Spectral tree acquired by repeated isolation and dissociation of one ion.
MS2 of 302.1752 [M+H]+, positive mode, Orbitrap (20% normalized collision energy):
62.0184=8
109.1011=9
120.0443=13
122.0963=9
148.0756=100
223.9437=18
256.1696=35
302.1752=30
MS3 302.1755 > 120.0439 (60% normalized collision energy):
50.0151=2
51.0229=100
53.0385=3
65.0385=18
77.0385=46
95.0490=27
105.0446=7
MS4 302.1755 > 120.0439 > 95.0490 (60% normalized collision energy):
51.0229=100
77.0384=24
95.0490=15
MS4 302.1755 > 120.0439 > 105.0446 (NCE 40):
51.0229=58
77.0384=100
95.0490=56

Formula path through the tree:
C18H24NO3+ -(C11H18O2)-> C7H6NO+
1. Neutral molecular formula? C18H23NO3
2. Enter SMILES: CCN(C(=O)C12CCC(C)(C(=O)O1)C2(C)C)c1ccccc1
